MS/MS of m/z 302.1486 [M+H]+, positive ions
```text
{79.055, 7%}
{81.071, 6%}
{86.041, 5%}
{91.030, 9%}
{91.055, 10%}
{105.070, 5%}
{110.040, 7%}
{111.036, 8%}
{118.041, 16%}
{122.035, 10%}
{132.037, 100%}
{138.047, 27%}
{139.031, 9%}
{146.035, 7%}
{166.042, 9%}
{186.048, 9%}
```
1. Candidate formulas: C9H24N3O6P (+3.5 ppm), C14H18F3N3O (+3.7 ppm), C8H20FN5O6 (+5.2 ppm), C10H25FN3O2PS (+8.0 ppm); 31 CHNOPSFCl formulas within 10 ppm
2. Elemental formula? C14H18F3N3O
3. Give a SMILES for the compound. O=C(Nc1c[nH]nc1C(F)(F)F)C1CC1C1CCCCC1
4. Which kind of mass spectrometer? Bruker timsTOF Pro 2
5. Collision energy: 60 eV
6. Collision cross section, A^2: 172.7
